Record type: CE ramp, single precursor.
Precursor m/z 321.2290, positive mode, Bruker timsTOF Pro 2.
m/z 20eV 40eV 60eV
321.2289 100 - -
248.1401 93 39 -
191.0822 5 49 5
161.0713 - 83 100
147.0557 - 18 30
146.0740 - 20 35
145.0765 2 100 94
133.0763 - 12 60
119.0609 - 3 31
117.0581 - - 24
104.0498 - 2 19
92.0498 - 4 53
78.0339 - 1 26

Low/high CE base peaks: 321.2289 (C17H29N4O2+) / 161.0713 (C9H9N2O+).
Q: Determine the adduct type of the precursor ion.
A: [M+H]+
Q: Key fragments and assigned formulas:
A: 248.1401 C13H18N3O2+, 191.0822 C10H11N2O2+, 161.0713 C9H9N2O+, 147.0557 C8H7N2O+, 145.0765 C9H9N2+, 133.0763 C8H9N2+, 119.0609 C7H7N2+, 117.0581 C8H7N+
Q: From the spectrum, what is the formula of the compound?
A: C17H28N4O2
Q: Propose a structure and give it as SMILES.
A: CCN(CC)C(C)CNC(=O)c1cccnc1N1CCOCC1
